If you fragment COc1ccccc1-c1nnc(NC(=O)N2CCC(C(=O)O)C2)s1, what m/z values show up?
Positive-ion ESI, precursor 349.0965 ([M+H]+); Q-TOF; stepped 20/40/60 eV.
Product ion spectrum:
+++ (30-100%) | 234.034; 349.097
++ (5-30%) | 116.071; 134.061; 151.009; 219.010
+ (0-5%) | 70.066; 98.061; 99.973; 107.050; 133.053; 208.055
